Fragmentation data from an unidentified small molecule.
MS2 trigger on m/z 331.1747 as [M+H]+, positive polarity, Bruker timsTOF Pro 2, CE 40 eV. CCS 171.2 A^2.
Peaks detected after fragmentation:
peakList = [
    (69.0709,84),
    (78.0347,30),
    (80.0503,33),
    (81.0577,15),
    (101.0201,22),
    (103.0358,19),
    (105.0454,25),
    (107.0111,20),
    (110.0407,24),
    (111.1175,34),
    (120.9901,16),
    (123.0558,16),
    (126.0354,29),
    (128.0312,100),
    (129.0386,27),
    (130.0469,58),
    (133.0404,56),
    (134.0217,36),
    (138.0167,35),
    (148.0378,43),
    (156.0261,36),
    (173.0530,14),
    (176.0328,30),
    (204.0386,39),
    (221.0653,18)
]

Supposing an [M+H]+ ion, M works out to 331.1747 - 1.0073 = 330.1674 Da.
Exam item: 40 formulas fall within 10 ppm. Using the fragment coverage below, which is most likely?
C17H25ClF2N2 0.0 ppm, 45%
C10H27N4O6P +1.8 ppm, 54%
C15H21F3N4O +2.1 ppm, 87%
C13H18N10O +2.8 ppm, 48%
C9H23FN6O6 +3.4 ppm, 47%
Going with C15H21F3N4O here - most fragments fit it, +2.1 ppm off, RDBE 6.
Peak-by-peak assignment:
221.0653 C7H8F3N4O+, loss of C8H14
204.0386 C7H5F3N3O+, loss of C8H17N
111.1175 C8H15+, loss of C7H7F3N4O
69.0709 C5H9+, loss of C10H13F3N4O
Product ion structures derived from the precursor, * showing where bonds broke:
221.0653 *NC(=O)c1nnn(C2CC2)c1C(F)(F)F
204.0386 *C(=O)c1nnn(C2CC2)c1C(F)(F)F
111.1175 *C1CCCCC1(C)C
69.0709 *CCC(*)(C)C
The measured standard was 1-cyclopropyl-N-(2,2-dimethylcyclohexyl)-5-(trifluoromethyl)-1H-1,2,3-triazole-4-carboxamide (C15H21F3N4O), SMILES CC1(C)CCCCC1NC(=O)c1nnn(C2CC2)c1C(F)(F)F.
